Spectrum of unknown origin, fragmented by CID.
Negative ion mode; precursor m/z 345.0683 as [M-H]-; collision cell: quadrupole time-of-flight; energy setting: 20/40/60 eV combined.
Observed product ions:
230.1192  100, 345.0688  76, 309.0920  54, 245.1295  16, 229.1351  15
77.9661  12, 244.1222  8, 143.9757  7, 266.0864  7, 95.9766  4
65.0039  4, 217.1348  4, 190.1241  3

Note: [M-H]- assumed; M = 345.0683 + 1.0073 = 346.0756 Da.
Formula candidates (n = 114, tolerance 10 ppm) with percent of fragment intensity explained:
C14H19ClN2O4S +0.5 ppm, 97%
C12H21ClF2N2OS2 +1.1 ppm, 71%
C10H20FN2O6PS -2.3 ppm, 56%
C11H20ClFN2O5S -2.8 ppm, 56%
Formula C14H19ClN2O4S matches the most product ion signal (+0.5 ppm, 6 rings plus double bonds).
Key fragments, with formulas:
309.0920 C14H17N2O4S-, loss of hydrogen chloride (ClH)
266.0864 C13H16NO3S-, loss of CH2ClNO
230.1192 C14H16NO2-, loss of ClH2NO2S
143.9757 C4H2NO3S-, loss of C10H16ClNO
77.9661 NO2S-, loss of C14H18ClNO2
65.0039 C4HO-, loss of C10H17ClN2O3S
Structural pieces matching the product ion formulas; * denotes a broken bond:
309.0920 *c1oc(C(=O)NC(C)C2CC3CCC2C3)cc1S(N)(=O)=O
230.1192 *c1cc(C(=O)NC(C)C2CC3CCC2C3)oc1*
143.9757 *c1cc(S(N)(=O)=O)c(*)o1
77.9661 *S(N)(=O)=O
Final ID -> CC(NC(=O)c1cc(S(N)(=O)=O)c(Cl)o1)C1CC2CCC1C2 | C14H19ClN2O4S
